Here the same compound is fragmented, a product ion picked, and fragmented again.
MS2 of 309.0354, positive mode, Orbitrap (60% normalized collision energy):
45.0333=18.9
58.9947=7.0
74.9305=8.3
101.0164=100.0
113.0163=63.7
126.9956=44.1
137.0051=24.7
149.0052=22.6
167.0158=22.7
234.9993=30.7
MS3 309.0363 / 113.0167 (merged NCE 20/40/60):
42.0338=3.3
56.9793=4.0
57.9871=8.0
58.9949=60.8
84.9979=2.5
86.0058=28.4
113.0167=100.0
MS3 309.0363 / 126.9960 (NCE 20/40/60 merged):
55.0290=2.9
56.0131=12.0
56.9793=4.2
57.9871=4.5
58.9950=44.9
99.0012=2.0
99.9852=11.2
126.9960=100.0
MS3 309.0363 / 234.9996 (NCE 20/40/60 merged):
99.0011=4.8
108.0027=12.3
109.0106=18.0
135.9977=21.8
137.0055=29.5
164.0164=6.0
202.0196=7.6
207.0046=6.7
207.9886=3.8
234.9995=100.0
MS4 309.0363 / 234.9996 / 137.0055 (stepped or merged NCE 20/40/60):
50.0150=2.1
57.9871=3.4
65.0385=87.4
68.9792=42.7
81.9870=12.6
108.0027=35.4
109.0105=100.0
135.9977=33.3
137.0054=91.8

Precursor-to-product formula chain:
C13H13N2O3S2+, minus C9H8O3S gives C4H5N2S+
C13H13N2O3S2+, minus C9H10O2S gives C4H3N2OS+
Adduct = [M+H]+
Formula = C13H12N2O3S2
Smiles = COC(=O)c1ccccc1SCC(=O)Nc1nccs1
